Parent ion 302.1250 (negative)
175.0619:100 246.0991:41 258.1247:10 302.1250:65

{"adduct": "[M-H]-", "candidate_formulas": "C11H21ClF3N3O (-0.8 ppm), C14H17N5O3 (-2.8 ppm), C7H22FN7OS2 (+3.8 ppm); 14 CHNOPSFCl formulas within 5 ppm", "formula": "C14H17N5O3", "rdbe": "9", "groups": "amide; benzene ring", "smiles": "CC(NC(=O)CC)C(=O)Nc1cccc(-c2n[nH]c(=O)[nH]2)c1", "instrument": "Orbitrap ID-X", "collision_energy": "20% (normalized)"}
